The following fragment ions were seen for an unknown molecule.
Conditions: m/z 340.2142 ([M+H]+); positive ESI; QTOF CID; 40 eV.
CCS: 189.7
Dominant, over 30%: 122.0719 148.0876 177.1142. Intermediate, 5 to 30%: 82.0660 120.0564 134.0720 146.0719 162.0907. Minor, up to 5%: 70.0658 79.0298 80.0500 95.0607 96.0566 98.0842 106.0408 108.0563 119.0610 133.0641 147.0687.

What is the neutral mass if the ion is [M+H]+? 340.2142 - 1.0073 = 339.2069 Da.
Note: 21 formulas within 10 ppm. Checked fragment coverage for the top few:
C16H26FN5O2 -0.4 ppm, 100%
C17H30N3O2P -1.9 ppm, 100%
C19H25N5O +3.0 ppm, 100%
C16H29N5OS -7.0 ppm, 100%
Candidate C19H25N5O preferred (+3.0 ppm, RDBE 10); candidates such as C16H26FN5O2 achieve the same coverage only with more heteroatom kinds.
Product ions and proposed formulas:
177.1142 C9H13N4+, loss of C10H13NO
162.0907 C10H12NO+, loss of C9H14N4
148.0876 C8H10N3+, loss of C11H16N2O
146.0719 C8H8N3+, loss of C11H18N2O
134.0720 C7H8N3+, loss of C12H18N2O
122.0719 C6H8N3+, loss of C13H18N2O
120.0564 C6H6N3+, loss of C13H20N2O
98.0842 C5H10N2+, loss of C14H16N3O
82.0660 C5H8N+, loss of C14H18N4O
Substructures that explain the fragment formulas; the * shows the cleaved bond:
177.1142 *CN1CCN(c2cnccn2)CC1
162.0907 *C(=O)Nc1c(C)cc(C)cc1C
148.0876 *CCN(CC*)c1cnccn1
146.0719 *CCN(CC*)c1cnccn1
Verdict: Cc1cc(C)c(NC(=O)CN2CCN(c3cnccn3)CC2)c(C)c1 (formula C19H25N5O).
